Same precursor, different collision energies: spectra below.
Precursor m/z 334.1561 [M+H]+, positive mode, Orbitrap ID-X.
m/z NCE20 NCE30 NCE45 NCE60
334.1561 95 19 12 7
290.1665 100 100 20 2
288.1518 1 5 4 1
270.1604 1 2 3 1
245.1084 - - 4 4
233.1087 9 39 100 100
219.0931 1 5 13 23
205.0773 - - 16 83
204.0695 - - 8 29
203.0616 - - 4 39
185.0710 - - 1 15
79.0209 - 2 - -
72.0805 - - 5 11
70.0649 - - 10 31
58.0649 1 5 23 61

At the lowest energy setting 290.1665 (C16H21FN3O+) is the base peak; at the highest, 233.1087 (C13H14FN2O+) is.
Formula: C17H20FN3O3
Class: Organoheterocyclic compounds > Quinolines and derivatives > Quinoline carboxylic acids
Smiles: CCn1cc(C(=O)O)c(=O)c2cc(F)c(N3CCN(C)CC3)cc21
Name: Pefloxacin
